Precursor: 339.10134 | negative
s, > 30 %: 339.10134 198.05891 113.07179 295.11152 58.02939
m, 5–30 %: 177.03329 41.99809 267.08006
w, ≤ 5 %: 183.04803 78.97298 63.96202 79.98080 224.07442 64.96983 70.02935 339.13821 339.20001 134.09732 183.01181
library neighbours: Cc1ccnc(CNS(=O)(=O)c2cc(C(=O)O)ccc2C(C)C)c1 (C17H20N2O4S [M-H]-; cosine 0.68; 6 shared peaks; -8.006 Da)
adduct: [M-H]-
candidate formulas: C15H20N2O5S (-2.0 ppm), C11H16F4N6S (-2.1 ppm), C15H17F5O3 (-3.4 ppm), C15H18ClFN4O2 (-4.7 ppm); 39 CHNOPSFCl formulas within 5 ppm
formula: C15H20N2O5S
fragments: 295.11152 C14H19N2O3S-, 198.05891 C9H12NO2S-, 113.07179 C5H9N2O-
rdbe: 7
smiles: c1cc(C(C)C)c(S(=O)(=O)N2CCNC(=O)CC2)cc1C(=O)O
instrument: Orbitrap ID-X
collision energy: merged NCE 20/30/45/60
